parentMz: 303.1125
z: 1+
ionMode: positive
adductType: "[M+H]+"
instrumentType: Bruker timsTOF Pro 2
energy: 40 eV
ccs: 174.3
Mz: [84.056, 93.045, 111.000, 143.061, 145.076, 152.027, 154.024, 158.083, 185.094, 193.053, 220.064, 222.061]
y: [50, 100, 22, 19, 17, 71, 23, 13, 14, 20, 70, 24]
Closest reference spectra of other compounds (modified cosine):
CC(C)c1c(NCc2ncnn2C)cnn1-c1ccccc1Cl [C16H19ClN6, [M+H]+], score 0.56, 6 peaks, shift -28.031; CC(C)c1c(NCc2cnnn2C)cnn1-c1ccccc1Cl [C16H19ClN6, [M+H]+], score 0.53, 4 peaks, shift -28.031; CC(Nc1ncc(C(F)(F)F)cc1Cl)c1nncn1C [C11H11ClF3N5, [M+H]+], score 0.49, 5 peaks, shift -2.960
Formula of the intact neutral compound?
C14H15ClN6
Peak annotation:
220.064 C11H11ClN3+; 193.053 C10H10ClN2+; 111.000 C6H4Cl+; 93.045 C5H5N2+; 84.056 C3H6N3+
Precursor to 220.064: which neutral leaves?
C3H5N3
Translate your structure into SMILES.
Cc1c(NCc2ncnn2C)cnn1-c1cccc(Cl)c1
